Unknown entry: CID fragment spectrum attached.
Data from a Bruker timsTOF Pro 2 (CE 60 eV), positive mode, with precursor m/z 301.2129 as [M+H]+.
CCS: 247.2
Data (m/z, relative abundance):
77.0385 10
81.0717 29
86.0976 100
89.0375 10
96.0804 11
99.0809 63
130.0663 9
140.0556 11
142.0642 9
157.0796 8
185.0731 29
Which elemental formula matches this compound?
C15H28N2O4
2D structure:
CC(C)CC(NC(=O)C1OC(C)CC1C)C(=O)NCCO
